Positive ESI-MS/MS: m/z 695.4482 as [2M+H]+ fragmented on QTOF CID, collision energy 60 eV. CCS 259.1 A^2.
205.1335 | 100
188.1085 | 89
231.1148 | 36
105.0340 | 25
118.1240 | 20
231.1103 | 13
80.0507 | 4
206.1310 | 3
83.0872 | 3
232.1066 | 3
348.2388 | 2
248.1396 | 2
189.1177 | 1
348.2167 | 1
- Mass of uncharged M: 347.2209
- Formula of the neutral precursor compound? C19H29N3O3
- Is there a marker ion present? 105.0340 = benzoyl
- Present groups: amide, alcohol, urea, benzene ring, piperidine
- Which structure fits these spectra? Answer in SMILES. CC(C)C(C)(CO)NC(=O)NC1CCN(C(=O)c2ccccc2)CC1
